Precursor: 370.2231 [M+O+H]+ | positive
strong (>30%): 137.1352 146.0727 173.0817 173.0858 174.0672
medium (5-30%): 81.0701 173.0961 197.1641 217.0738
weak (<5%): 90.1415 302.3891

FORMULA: C20H27N5O
PRECURSOR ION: C20H28N5O2+
SMILES: CC1(C)C2CCC1(C)C(NC(=O)NCc1nncn1-c1ccccc1)C2
INSTRUMENT: Bruker timsTOF Pro 2
COLLISION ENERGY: stepped 20/40/60 eV
CCS: 195.7
